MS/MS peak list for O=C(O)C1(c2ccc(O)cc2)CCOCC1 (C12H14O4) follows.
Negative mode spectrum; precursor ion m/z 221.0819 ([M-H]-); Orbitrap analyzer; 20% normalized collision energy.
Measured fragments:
91.018:4[C6H3O-] 145.065:4[C10H9O-] 161.060:13[C10H9O2-] 175.076:31[C11H11O2-] 177.092:100[C11H13O2-] 221.082:19[C12H13O4-]
